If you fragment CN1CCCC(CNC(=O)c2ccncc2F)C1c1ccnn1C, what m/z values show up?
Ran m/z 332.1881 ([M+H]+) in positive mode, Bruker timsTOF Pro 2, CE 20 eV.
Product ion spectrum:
big peaks (30-100%)	301.146 [C16H18FN4O+], 332.189 [C17H23FN5O+]
mid-size peaks (5-30%)	110.097 [C7H12N+], 192.151, 250.136 [C13H17FN3O+]
small peaks (0-5%)	83.060 [C4H7N2+], 161.108, 236.122 [C12H15FN3O+]
Ion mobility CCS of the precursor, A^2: 179.7
